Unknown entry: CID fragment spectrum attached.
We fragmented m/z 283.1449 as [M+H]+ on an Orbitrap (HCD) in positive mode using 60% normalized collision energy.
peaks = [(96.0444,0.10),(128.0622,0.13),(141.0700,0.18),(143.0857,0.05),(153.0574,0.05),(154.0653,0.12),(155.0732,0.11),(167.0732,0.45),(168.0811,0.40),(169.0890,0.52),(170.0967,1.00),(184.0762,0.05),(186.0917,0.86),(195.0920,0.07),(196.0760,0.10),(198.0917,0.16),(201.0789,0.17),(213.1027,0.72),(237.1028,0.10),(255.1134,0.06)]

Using [M+H]+, the arithmetic 283.1449 - 1.0073 gives 282.1376 Da for M.
There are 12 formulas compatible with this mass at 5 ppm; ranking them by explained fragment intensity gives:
C17H18N2O2 +2.8 ppm, 100%
C8H20FN6O2P +2.4 ppm, 76%
C7H16F2N8O2 +4.2 ppm, 68%
C17H18N2O2 is favoured by the fragmentation data (+2.8 ppm; RDBE 10).
How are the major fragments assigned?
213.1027 C13H13N2O+, loss of C4H6O
170.0967 C12H12N+, loss of C5H7NO2
169.0890 C12H11N+, loss of C5H8NO2
168.0811 C12H10N+, loss of C5H9NO2
167.0732 C12H9N+, loss of C5H10NO2
Rough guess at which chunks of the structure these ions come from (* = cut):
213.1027 *NC(=O)c1cncc(-c2cccc(C)c2)c1
170.0967 *c1cncc(-c2cccc(C)c2)c1
169.0890 *c1cncc(-c2cccc(C)c2)c1
168.0811 *c1cncc(-c2cccc(C)c2)c1
The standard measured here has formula C17H18N2O2 and structure Cc1cccc(-c2cncc(C(=O)NC3CCOC3)c2)c1.
